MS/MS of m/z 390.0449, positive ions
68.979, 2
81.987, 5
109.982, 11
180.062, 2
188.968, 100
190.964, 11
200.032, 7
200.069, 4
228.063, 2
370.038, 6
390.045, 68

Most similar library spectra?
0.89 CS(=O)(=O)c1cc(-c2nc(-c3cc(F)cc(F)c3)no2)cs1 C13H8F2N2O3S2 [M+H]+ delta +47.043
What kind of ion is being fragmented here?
[M+H]+
Candidate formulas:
C16H14F3NO3S2 (+2.3 ppm), C20H12N3O2PS (-3.0 ppm), C9H11F4N7O2S2 (+6.3 ppm); 191 CHNOPSFCl formulas within 10 ppm
What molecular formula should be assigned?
C16H14F3NO3S2
Major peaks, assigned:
200.032 C9H5F3NO+; 188.968 C6H5O3S2+; 109.982 C5H2OS+
Functional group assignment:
amide; sulfone; benzene ring; thiophene; trifluoromethyl
Enter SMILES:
C(=O)(c1csc(S(C)(=O)=O)c1)N1CCCc2c1cccc2C(F)(F)F
Putative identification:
1-(5-methanesulfonylthiophene-3-carbonyl)-5-(trifluoromethyl)-1,2,3,4-tetrahydroquinoline
Instrument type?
Bruker timsTOF Pro 2
Collision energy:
20/40/60 eV combined
Collision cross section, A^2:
181.1
